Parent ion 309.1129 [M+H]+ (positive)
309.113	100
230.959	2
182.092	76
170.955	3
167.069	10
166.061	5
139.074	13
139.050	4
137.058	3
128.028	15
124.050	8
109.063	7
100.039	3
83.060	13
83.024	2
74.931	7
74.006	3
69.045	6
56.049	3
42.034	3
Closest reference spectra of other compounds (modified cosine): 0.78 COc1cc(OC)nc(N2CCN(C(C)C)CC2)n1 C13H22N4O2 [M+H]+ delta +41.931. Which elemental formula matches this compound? C12H16N6O2S. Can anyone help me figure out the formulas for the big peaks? 182.092 C8H12N3O2+, 167.069 C7H9N3O2+, 166.061 C7H8N3O2+, 139.074 C6H9N3O+, 128.028 C4H6N3S+, 124.050 C5H6N3O+, 109.063 C5H7N3+, 83.060 C4H7N2+. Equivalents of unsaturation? 8. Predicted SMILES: COc1cc(OC)nc(N2CCN(c3cnsn3)CC2)n1. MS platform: Orbitrap ID-X, MSn scans merged into one pseudo-MS2. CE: NCE 20/40/45/60 merged.
